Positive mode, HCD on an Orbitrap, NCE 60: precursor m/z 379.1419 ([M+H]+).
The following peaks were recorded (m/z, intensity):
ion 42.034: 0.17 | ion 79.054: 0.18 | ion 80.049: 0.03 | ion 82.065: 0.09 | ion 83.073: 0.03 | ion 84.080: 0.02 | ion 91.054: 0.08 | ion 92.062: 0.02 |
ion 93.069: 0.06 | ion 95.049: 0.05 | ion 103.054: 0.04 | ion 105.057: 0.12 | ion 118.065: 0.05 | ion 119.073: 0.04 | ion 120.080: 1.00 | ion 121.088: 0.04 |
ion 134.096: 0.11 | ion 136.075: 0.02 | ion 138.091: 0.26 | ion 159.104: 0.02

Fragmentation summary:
120.080 C8H10N+; 79.054 C6H7+; 42.034 C2H4N+
Deduce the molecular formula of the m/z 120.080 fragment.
C8H10N+
Molecular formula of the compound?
C17H22N4O4S
Propose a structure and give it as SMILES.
CN(C)c1cccc(S(=O)(=O)N2CCCC(n3cc(C(=O)O)cn3)C2)c1
